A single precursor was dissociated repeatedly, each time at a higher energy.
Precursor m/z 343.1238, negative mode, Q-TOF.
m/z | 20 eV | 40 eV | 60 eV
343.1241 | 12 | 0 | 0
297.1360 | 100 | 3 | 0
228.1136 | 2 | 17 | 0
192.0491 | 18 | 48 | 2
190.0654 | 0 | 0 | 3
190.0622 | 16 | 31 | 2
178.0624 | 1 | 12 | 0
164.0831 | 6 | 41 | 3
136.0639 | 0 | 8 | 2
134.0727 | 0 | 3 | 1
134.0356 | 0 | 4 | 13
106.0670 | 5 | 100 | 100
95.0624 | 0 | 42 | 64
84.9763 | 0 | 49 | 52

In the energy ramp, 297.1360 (C16H17N4O2-) starts as the base peak and 106.0670 (C7H8N-) ends as it.
Question: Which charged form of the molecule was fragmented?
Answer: [M-H]-
Question: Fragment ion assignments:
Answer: 297.1360 C16H17N4O2-; 192.0491 C10H10NOS-; 190.0622 C9H8N3O2-; 178.0624 C8H8N3O2-; 164.0831 C8H10N3O-; 134.0356 C6H4N3O-; 106.0670 C7H8N-; 95.0624 C5H7N2-
Question: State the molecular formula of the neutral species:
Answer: C17H20N4O2S
Question: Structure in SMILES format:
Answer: Cc1ccc(NC(=O)C2CSCN2C(=O)c2cnn(C)c2C)cc1
